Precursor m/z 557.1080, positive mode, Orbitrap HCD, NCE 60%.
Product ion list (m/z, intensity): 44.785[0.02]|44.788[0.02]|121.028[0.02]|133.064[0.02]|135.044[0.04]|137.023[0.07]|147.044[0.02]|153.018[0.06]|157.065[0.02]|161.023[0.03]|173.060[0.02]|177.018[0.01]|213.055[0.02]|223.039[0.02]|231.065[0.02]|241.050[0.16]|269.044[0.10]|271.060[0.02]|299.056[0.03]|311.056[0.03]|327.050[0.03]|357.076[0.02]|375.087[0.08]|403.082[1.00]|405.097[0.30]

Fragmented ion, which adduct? [M+H]+. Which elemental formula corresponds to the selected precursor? C30H21O11+. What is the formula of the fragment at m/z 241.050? C14H9O4+. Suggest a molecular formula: C30H20O11. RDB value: 21. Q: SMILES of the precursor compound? O=C1c2c(O)cc(O)cc2OC(c2ccc(O)c(O)c2)C1c1c(O)cc(O)c2c(=O)cc(-c3ccc(O)cc3)oc12. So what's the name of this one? 3'-Hydroxy-Volkensiflavon.
